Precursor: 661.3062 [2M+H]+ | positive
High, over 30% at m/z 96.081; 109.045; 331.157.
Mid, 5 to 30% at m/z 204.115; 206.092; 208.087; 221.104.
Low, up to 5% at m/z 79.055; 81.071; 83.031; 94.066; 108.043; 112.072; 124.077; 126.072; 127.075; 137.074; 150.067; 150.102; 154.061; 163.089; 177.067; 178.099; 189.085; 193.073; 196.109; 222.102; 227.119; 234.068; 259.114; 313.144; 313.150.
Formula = C17H19FN4O2
Precursor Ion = C34H39F2N8O4+
Smiles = O=C(Cc1noc(C23CCC2CNC3)n1)NCc1cccc(F)c1
Instrument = Bruker timsTOF Pro 2
Collision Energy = 60 eV
Ccs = 239.6
